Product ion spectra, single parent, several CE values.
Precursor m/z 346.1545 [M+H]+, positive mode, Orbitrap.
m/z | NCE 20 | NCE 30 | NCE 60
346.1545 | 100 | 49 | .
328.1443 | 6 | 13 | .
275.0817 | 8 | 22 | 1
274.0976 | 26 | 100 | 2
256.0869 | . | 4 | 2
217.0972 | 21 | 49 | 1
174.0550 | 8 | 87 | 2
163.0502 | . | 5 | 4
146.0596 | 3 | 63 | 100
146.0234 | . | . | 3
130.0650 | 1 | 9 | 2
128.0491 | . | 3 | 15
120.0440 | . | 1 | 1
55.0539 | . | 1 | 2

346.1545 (C21H20N3O2+) is most intense at low collision energy but is overtaken by 146.0596 (C9H8NO+) at high collision energy.
formula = C21H19N3O2
smiles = CCC1COC(c2ccccc2NC(=O)c2ccc3ccccc3n2)=N1
